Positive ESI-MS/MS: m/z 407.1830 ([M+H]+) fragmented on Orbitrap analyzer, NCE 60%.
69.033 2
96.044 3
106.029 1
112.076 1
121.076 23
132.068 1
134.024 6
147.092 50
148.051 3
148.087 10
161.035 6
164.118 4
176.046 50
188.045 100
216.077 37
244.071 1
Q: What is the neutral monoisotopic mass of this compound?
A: 406.1753
Q: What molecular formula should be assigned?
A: C21H22N6O3
Q: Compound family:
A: Diazinanes / Piperazines
Q: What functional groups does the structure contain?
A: amide, pyridine, piperazine, furan
Q: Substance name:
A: 7-{4-OXO-4-[4-(2-PYRIDYL)PIPERAZINO]BUTYL}FURO[2',3':4,5]PYRROLO[1,2-D][1,2,4]TRIAZIN-8(7H)-ONE
Q: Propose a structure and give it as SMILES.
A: O=C(CCCn1ncn2c(cc3occc32)c1=O)N1CCN(c2ccccn2)CC1
